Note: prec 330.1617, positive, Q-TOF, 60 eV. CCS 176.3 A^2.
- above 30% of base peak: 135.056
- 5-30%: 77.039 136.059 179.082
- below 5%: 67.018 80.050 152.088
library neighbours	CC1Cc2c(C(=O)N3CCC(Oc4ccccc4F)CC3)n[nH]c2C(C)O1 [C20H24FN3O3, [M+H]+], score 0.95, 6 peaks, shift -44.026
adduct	[M+H]+
candidate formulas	C18H20FN3O2 (+1.4 ppm), C11H28N3O4PS (+1.9 ppm), C15H24ClF4N (+3.3 ppm), C11H25FN3O5P (+8.6 ppm); 39 CHNOPSFCl formulas within 10 ppm
formula	C18H20FN3O2
precursor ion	C18H21FN3O2+
fragments	179.082 C9H11N2O2+; 135.056 C7H7N2O+; 77.039 C6H5+; 67.018 C4H3O+
smiles	c12c(C(=O)N3CCc4cccc(F)c4C3)n[nH]c1C(C)OC(C)C2
